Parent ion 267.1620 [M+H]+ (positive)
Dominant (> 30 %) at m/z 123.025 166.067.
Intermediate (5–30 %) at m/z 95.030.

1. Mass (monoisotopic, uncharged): 266.1543
2. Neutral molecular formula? C13H19FN4O
3. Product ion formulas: 166.067 C9H9FNO+, 123.025 C7H4FO+, 95.030 C6H4F+
4. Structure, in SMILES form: CC(C)NC(N)=NCCNC(=O)c1ccc(F)cc1
5. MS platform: Bruker timsTOF Pro 2
6. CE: 40 eV
7. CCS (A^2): 166.1
